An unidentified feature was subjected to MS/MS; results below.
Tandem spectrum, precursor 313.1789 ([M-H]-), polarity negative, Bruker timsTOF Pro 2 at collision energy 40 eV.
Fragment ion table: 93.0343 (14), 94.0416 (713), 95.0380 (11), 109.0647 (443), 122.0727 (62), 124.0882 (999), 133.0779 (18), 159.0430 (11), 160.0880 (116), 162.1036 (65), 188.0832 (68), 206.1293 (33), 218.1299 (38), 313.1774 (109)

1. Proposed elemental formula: C16H22N6O
2. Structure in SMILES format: CCc1cc(NC(=O)C2CCN(c3cnccn3)CC2)n(C)n1
